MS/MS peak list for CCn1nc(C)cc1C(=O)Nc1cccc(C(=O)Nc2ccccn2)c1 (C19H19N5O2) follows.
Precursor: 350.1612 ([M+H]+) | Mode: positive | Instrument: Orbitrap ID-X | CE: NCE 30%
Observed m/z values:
Strong: [256.1079]
Medium: [96.0443 237.1135 332.1505 350.1607]
Weak: [111.0916 137.0713]
